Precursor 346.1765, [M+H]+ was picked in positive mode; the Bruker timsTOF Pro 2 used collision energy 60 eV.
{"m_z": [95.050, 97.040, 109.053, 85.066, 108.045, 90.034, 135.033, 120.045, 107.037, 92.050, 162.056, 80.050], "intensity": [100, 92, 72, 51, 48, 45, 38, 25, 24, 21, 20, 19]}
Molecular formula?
C18H23N3O4
Identify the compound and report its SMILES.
c1cc(OCc2nc(C)no2)ccc1NC(=O)C1(OCC)CCCC1
